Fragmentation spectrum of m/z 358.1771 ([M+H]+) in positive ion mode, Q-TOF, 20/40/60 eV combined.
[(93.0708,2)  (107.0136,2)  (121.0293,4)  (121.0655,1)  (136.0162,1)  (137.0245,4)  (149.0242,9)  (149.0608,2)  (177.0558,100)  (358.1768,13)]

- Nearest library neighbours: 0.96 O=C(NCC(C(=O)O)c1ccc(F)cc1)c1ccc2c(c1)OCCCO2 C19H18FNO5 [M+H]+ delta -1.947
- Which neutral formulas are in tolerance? C15H30F2NO2PS (-1.3 ppm), C10H25FN7O4P (+2.4 ppm), C19H23N3O4 (+2.7 ppm), C19H23F4NO (-4.9 ppm); 53 CHNOPSFCl formulas within 10 ppm
- Molecular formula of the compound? C19H23N3O4
- Precursor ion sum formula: C19H24N3O4+
- Determine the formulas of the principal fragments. 177.0558 C10H9O3+, 149.0242 C8H5O3+, 137.0245 C7H5O3+, 121.0293 C7H5O2+
- What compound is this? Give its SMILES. c1cc(C(=O)N2CCCC(c3nnc(C)o3)C2C)cc2c1OCCCO2
